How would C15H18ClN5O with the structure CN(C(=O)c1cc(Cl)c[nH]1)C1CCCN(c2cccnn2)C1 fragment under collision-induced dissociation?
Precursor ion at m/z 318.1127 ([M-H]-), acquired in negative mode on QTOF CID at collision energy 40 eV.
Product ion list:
94.0410:36
99.9959:52
139.0069:2
157.0175:100
191.1306:5
CCS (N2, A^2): 173.9
